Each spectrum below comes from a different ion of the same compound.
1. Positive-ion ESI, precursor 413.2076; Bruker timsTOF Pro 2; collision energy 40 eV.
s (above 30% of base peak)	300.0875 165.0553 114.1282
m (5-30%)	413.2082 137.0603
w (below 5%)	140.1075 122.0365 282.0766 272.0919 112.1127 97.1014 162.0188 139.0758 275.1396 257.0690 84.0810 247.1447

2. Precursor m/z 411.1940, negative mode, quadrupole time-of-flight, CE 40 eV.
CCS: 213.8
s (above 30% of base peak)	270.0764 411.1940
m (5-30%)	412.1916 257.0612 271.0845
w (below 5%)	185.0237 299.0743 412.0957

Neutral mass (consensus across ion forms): 412.2003 from 413.2076 as [M+H]+, 412.2013 from 411.1940 as [M-H]-
FORMULA	C23H28N2O5
FRAGMENTS	from the [M-H]- precursor, 270.0764 C15H12NO4-
SMILES	c1c(OC)cc(OC)cc1C(=O)Nc1ccc(O)c(C(=O)N2CCCC(CC)C2)c1
